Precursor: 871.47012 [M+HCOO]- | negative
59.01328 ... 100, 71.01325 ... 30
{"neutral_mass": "826.4715", "formula": "C43H70O15", "diagnostic_ions": "59.01328 = acetate or sugar cross-ring ion", "rdbe": "9", "smiles": "CC(=O)OC1C(OC2CCC34CC35CCC3(C)C(C6(C)CCC(C(C)(C)O)O6)C(O)CC3(C)C5CC(OC3OC(CO)C(O)C(O)C3O)C4C2(C)C)OCC(O)C1O", "name": "Astragaloside II", "reported_from": "Astragalus mongholicus, Astragalus membranaceus, Astragalus oleifolius, Astragalus trigonus, among others", "instrument": "Orbitrap ID-X", "collision_energy": "60% (normalized)"}
